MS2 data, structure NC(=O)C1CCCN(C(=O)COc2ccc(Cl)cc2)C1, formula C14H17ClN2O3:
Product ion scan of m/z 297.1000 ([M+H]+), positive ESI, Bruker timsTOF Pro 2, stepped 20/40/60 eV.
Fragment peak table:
strong [over 30%] at m/z 152.071	252.079	280.074	297.100.
medium [5 to 30%] at m/z 84.081	94.065	111.000	113.016	124.076	126.091	141.010	224.084.
weak [up to 5%] at m/z 75.024	77.039	82.065	83.073	96.081	97.089	112.076	125.083.
CCS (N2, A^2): 167.4
